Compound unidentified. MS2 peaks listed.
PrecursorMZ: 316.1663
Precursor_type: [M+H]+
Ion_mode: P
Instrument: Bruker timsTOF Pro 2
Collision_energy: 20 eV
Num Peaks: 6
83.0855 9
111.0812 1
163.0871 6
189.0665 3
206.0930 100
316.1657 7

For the [M+H]+ case the neutral comes to 316.1663 - 1.0073 = 315.1590 Da.
The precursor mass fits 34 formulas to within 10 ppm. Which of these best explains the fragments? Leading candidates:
C10H21N9OS +0.1 ppm, 100%
C14H22FN3O4 -1.3 ppm, 100%
C17H21N3O3 +2.3 ppm, 100%
C15H26NO4P -2.9 ppm, 100%
Parsimony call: C17H21N3O3 (+2.3 ppm, RDBE 9) beats C10H21N9OS, which covers the fragments equally but needs more heteroatom kinds.
My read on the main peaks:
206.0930 C10H12N3O2+, loss of C7H10O
163.0871 C9H11N2O+, loss of C8H11NO2
83.0855 C6H11+, loss of C11H11N3O3
These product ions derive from CCOc1ccc(-c2nnc(NC(=O)C3CCCCC3)o2)cc1, molecular formula C17H21N3O3.
